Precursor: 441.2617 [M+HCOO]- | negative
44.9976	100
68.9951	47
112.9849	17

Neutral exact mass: 396.2638
Provide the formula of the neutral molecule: C22H32N6O
Formula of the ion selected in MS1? C23H33N6O3-
Elucidated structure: CCNc1cc(N2CCCC(CCC(=O)N(C)CCc3ccccn3)C2)ncn1
What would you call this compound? 3-{1-[6-(ETHYLAMINO)PYRIMIDIN-4-YL]PIPERIDIN-3-YL}-N-METHYL-N-[2-(PYRIDIN-2-YL)ETHYL]PROPANAMIDE
Instrument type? Orbitrap ID-X
CE: NCE 60
